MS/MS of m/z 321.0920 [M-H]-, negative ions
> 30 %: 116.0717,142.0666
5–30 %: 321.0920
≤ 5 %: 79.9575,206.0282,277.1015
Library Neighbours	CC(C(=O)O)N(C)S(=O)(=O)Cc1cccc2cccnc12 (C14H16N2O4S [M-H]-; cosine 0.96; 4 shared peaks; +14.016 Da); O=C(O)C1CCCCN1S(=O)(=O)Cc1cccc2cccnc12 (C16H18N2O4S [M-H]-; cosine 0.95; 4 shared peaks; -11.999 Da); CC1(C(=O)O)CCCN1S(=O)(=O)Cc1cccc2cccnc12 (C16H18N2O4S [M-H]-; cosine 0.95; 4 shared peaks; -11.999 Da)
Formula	C15H18N2O4S
Groups	carboxylic acid, sulfonamide, benzene ring, pyridine
Smiles	CCCN(CC(=O)O)S(=O)(=O)Cc1cccc2cccnc12
Instrument	Bruker timsTOF Pro 2
Collision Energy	20/40/60 eV combined
Ccs	175.6
